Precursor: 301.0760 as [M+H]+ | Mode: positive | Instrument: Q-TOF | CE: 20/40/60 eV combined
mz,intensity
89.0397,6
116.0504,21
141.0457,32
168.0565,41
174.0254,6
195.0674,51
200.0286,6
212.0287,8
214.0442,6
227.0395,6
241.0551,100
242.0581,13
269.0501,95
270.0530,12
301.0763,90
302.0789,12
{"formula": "C14H12N4O2S", "smiles": "COC(=O)CSc1ncnc2c1cnn2-c1ccccc1"}
